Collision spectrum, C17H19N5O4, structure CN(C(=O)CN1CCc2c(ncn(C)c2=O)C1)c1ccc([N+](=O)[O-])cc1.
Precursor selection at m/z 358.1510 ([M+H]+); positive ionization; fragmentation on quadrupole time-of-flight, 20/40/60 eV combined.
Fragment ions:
[92.050, 12]
[108.045, 4] = C6H6NO+
[121.077, 3] = C7H9N2+
[137.072, 6] = C7H9N2O+
[149.072, 19] = C8H9N2O+
[151.087, 3] = C8H11N2O+
[178.098, 100] = C9H12N3O+
[358.152, 30] = C17H20N5O4+
Collision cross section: 189.4
